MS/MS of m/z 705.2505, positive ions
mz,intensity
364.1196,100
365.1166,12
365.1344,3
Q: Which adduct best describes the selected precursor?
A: [2M+Na]+
Q: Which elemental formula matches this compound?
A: C16H23NO5S
Q: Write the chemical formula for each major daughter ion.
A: 364.1196 C16H23NNaO5S+
Q: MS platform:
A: Bruker timsTOF Pro 2
Q: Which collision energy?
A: 20 eV
Q: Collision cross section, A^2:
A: 253.0
